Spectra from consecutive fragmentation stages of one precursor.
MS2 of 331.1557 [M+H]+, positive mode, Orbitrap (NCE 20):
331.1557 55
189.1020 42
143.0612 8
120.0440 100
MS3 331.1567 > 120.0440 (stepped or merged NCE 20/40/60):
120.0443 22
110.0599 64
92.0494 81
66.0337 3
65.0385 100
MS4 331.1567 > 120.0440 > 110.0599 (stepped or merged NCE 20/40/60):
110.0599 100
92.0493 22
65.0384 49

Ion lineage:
C17H20FN4O2+ -(C10H14FN3O)-> C7H6NO+
FORMULA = C17H19FN4O2
SMILES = CCc1ncnc(OC2CCN(C(=O)c3cccnc3C)C2)c1F
